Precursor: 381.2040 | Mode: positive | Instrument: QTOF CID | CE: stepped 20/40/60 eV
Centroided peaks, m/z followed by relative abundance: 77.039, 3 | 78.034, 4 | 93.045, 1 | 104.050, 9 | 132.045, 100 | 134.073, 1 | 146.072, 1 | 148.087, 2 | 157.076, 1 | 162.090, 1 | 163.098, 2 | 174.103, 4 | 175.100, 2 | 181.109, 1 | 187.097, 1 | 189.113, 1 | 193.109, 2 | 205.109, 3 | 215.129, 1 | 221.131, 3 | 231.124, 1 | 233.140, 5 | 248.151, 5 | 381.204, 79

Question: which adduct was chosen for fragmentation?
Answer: [M+H]+
Question: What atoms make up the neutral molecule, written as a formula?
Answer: C20H24N6O2
Question: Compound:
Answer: 4-[(3R)-3-[({furo[2,3-b]pyridin-2-yl}methyl)amino]pyrrolidin-1-yl]-N,5,6-trimethylpyrimidine-2-carboxamide
Question: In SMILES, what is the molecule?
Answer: CNC(=O)c1nc(C)c(C)c(N2CCC(NCc3cc4cccnc4o3)C2)n1
